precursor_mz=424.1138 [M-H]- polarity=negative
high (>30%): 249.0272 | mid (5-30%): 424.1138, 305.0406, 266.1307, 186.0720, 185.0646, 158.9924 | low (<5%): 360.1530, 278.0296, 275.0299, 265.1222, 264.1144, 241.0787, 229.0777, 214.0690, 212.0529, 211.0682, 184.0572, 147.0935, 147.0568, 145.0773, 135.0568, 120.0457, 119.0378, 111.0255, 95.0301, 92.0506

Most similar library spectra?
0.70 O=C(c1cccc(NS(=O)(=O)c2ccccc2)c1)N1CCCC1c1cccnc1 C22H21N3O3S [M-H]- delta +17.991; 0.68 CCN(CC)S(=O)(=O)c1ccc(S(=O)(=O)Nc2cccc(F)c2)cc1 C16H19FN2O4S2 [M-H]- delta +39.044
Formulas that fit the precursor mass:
C22H20FN3O3S (+0.3 ppm), C17H18ClF2N7O2 (+7.6 ppm), C11H26ClF2N7O2S2 (-8.3 ppm), C12H24N7O6PS (-8.4 ppm); 221 CHNOPSFCl formulas within 10 ppm
Empirical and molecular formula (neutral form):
C22H20FN3O3S
Annotate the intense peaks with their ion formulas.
158.9924 C6H4FO2S-; 135.0568 C7H7N2O-; 95.0301 C6H4F-; 92.0506 C6H6N-
Molecular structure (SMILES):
O=C(c1ccc(NS(=O)(=O)c2ccc(F)cc2)cc1)N1CCCC1c1cccnc1
Instrument:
Bruker timsTOF Pro 2
Which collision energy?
60 eV
CCS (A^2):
204.6
